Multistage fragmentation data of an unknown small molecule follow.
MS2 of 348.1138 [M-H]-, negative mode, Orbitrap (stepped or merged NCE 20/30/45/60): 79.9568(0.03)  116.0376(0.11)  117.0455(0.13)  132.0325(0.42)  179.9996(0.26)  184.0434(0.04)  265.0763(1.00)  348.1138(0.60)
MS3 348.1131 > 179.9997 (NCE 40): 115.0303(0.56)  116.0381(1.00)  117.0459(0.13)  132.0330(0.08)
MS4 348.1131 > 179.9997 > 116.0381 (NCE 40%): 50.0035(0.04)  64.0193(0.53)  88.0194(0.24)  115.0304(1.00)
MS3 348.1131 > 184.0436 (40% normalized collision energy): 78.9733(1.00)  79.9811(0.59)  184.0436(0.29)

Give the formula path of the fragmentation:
C15H18N5O3S- -(C8H14N3O)-> C7H4N2O2S- -(O2S)-> C7H4N2-
From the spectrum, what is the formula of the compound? C15H19N5O3S. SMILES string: C=CCNC(=O)N1CCN(S(=O)(=O)c2c[nH]c3ncccc23)CC1.
